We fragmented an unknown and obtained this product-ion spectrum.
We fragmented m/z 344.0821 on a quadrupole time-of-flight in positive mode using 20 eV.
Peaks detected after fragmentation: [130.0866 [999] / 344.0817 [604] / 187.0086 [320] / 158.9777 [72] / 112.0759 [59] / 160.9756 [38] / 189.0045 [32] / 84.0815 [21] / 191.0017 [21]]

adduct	[M+H]+
formula	C16H19Cl2NO3
smiles	CC(Cc1ccc(Cl)cc1Cl)C(=O)N1CCC(C(=O)O)CC1
